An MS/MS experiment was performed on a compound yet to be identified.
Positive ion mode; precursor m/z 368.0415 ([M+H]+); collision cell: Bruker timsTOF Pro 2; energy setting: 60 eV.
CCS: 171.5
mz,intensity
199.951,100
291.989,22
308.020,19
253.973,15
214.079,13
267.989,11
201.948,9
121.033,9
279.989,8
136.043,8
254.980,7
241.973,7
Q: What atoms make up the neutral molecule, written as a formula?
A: C15H15BrFN3O2
Q: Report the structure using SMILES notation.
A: COC(=O)C1CCc2nnc(-c3ccc(F)cc3Br)n2CC1
